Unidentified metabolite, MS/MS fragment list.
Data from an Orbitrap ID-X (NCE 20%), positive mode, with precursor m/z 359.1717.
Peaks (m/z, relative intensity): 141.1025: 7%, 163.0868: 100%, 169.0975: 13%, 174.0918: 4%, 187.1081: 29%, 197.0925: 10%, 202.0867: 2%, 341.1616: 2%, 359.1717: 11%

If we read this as [M+H]+, the neutral should be 359.1717 - 1.0073 = 358.1644 Da.
33 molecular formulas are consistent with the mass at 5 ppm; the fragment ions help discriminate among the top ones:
C18H22N4O4 +0.9 ppm, 100%
C15H23FN4O5 -2.3 ppm, 98%
C16H27N2O5P -3.7 ppm, 98%
C12H23N8O3P +3.8 ppm, 99%
C17H27ClN2O4 -4.2 ppm, 95%
The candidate C18H22N4O4 wins on explained fragment intensity; error +0.9 ppm, RDBE 10.
Key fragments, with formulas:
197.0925 C9H13N2O3+, loss of C9H10N2O
169.0975 C8H13N2O2+, loss of C10H10N2O2
163.0868 C9H11N2O+, loss of C9H12N2O3
141.1025 C7H13N2O+, loss of C11H10N2O3
Product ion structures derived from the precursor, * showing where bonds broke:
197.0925 *C(=O)CN1C(=O)NC(CC)(CC)C1=O
169.0975 *CN1C(=O)NC(CC)(CC)C1=O
163.0868 *Nc1ccc2c(c1)C(=O)NCC2
Taken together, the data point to CCC1(CC)NC(=O)N(CC(=O)Nc2ccc3c(c2)C(=O)NCC3)C1=O (C18H22N4O4).
